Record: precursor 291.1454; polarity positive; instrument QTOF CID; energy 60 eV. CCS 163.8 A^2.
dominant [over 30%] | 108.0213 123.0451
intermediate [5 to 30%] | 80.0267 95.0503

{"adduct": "[M+H]+", "neutral_mass": "290.1379", "precursor_ion": "C14H19N4O3+", "fragments": "123.0451 C7H7O2+; 95.0503 C6H7O+", "formula": "C14H18N4O3", "rdbe": "8", "groups": "amide, morpholine, furan", "smiles": "CCc1occc1C(=O)N1CCOC(Cn2ccnn2)C1"}
